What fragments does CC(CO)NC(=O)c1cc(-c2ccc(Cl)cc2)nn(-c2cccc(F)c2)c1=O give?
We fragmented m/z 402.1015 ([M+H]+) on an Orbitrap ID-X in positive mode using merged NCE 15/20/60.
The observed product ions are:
strong (>30%): 58.065 [C3H8N+]
medium (5-30%): 150.035 271.044 [C15H9ClFN2+] 326.050 [C17H10ClFN3O+] 384.092 [C20H16ClFN3O2+] 402.103 [C20H18ClFN3O3+]
weak (<5%): 134.040 146.040 150.011 166.006 177.022 [C9H6ClN2+] 224.075
